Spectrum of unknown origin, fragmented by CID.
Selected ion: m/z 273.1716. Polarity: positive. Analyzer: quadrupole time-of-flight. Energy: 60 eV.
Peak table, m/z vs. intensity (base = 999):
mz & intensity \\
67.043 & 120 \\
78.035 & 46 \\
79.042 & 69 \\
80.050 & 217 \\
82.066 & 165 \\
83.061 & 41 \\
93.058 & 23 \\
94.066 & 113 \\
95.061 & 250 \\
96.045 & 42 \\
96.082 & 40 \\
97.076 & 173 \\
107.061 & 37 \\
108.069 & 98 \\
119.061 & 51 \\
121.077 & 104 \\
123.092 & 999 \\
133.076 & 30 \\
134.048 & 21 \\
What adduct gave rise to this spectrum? [M+H]+. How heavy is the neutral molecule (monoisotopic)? 272.1637. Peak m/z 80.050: C5H6N+. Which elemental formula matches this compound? C15H20N4O. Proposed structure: CCN(C(=O)C(C)n1nc(C)cc1C)c1ccncc1. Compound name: 2-(3,5-dimethyl-1H-pyrazol-1-yl)-N-ethyl-N-(pyridin-4-yl)propanamide.
